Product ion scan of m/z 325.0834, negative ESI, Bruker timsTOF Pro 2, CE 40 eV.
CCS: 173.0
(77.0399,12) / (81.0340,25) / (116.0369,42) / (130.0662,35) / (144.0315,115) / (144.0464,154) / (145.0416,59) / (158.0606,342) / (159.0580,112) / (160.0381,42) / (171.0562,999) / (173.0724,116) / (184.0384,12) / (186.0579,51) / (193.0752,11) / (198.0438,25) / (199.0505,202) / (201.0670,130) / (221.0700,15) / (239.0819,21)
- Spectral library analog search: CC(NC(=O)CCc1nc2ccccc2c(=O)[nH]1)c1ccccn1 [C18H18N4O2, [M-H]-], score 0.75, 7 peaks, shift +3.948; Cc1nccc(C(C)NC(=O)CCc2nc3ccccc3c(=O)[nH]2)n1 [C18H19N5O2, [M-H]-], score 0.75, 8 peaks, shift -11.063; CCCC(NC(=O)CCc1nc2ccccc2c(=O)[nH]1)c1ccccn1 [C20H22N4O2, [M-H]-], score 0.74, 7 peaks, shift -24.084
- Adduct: [M-H]-
- Write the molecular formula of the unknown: C17H14N2O5
- Interpreted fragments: 201.0670 C11H9N2O2-, 173.0724 C10H9N2O-, 171.0562 C10H7N2O-, 159.0580 C9H7N2O-, 144.0464 C9H6NO-
- Unsaturation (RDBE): 12
- Connectivity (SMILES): O=C1c2ccccc2N2C(=O)CCC2(C(=O)O)N1Cc1ccco1
